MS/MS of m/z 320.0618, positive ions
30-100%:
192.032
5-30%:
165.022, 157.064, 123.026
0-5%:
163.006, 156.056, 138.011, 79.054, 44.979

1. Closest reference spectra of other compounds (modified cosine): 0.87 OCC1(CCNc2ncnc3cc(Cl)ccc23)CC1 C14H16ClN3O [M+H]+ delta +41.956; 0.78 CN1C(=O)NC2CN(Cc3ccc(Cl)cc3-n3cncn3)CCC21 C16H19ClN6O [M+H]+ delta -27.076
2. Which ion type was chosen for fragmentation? [M+H]+
3. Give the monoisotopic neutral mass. 319.0546
4. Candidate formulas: C15H14ClN3OS (-0.3 ppm), C7H16Cl2FN7S (-1.2 ppm), C10H14ClF4N3S (+3.8 ppm), C8H11ClFN9S (+4.6 ppm); 32 CHNOPSFCl formulas within 5 ppm
5. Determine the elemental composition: C15H14ClN3OS
6. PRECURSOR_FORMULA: C15H15ClN3OS+
7. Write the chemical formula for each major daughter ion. 192.032 C9H7ClN3+, 165.022 C8H6ClN2+, 157.064 C9H7N3+, 123.026 C7H7S+
8. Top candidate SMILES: OC(CCNc1ncnc2ccc(Cl)cc12)c1ccsc1
9. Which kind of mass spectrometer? Orbitrap ID-X
10. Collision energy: NCE 60
